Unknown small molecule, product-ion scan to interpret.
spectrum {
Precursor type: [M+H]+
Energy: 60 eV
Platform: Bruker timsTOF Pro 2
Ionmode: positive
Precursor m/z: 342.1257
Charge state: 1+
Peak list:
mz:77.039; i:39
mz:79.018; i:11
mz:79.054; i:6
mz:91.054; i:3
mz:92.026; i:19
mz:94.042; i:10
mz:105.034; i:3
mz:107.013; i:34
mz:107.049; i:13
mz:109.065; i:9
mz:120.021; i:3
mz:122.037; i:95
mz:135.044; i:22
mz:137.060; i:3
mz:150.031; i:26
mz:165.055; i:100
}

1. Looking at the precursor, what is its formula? C18H17FN3O3+
2. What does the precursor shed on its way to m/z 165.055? C9H8FN3
3. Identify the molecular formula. C18H16FN3O3
4. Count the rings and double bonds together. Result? 12
5. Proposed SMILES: COc1ccc(C(=O)Nc2cnn(-c3ccccc3F)c2)c(OC)c1
